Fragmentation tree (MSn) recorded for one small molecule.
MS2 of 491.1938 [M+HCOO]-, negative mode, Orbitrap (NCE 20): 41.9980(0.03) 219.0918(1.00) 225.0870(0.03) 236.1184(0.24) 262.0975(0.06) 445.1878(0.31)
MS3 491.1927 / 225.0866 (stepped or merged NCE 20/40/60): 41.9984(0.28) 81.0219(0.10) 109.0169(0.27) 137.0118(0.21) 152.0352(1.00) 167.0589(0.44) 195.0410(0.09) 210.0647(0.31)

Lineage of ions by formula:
C26H27N4O6-, minus C16H14N2O2 gives C10H13N2O4-
{"formula": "C25H26N4O4", "smiles": "COc1cc(NC(=O)NCC(c2cccnc2)c2c[nH]c3ccccc23)cc(OC)c1OC", "name": "1-[2-(1H-INDOL-3-YL)-2-(PYRIDIN-3-YL)ETHYL]-3-(3,4,5-TRIMETHOXYPHENYL)UREA"}
